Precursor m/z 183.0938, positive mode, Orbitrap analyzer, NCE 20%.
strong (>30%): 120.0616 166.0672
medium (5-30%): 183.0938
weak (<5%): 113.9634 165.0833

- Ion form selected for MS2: [M+H]+
- Which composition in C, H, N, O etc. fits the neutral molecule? C6H12F2N2O2
- Can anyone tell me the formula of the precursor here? C6H13F2N2O2+
- Title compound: Eflornithine
- Proposed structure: NCCCC(N)(C(=O)O)C(F)F
